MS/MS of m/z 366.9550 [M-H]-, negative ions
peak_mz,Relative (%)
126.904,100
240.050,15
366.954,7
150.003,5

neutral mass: 367.9633
formula: C11H8F3IN2O
diagnostic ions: 126.904 = iodide
smiles: Cc1cc(I)ccc1-n1[nH]c(C(F)(F)F)cc1=O
instrument: Orbitrap ID-X
collision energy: 45% (normalized)
